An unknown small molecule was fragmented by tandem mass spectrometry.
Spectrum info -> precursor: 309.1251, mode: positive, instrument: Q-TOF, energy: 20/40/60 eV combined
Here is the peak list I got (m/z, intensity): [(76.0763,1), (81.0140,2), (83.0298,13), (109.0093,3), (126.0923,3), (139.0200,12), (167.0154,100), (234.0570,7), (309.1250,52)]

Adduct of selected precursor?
[M+H]+
Deduce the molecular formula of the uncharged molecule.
C15H17FN2O4
Give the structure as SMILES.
CN1CCOC2CN(C(=O)c3c(F)ccc4c3OCO4)CC21
